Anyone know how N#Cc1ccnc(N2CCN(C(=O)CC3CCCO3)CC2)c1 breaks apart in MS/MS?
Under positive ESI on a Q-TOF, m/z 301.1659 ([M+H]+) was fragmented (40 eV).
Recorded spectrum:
71.0493/0.23 [C4H7O+] 119.0606/0.04 [C7H7N2+] 146.0720/1.00 [C8H8N3+] 172.0875/0.10 [C10H10N3+] 173.0846/0.05 189.1142/0.14 [C10H13N4+] 215.0936/0.02 [C11H11N4O+]
CCS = 176.9
